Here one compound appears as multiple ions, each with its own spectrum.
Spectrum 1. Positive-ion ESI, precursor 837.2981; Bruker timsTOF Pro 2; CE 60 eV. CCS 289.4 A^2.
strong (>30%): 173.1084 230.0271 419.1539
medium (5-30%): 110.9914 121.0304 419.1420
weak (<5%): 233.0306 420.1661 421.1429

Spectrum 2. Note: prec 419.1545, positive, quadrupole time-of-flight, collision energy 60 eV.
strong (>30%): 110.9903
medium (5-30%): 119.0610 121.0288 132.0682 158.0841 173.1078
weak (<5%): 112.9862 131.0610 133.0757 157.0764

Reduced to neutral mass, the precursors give 418.1454 from 837.2981 as [2M+H]+, 418.1472 from 419.1545 as [M+H]+.
- Formula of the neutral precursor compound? C23H22N4O2S
- Annotate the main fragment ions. from the [M+H]+ precursor, 173.1078 C11H13N2+; 158.0841 C10H10N2+; 132.0682 C8H8N2+; 119.0610 C7H7N2+; 110.9903 C5H3OS+
- Tentative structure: CC(C)C(NC(=O)c1ccc(NC(=O)c2cccs2)cc1)c1nc2ccccc2[nH]1
